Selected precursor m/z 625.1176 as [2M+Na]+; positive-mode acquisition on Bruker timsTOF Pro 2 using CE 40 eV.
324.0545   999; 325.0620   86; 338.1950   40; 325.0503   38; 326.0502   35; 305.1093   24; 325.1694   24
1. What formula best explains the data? C13H11N5O2S
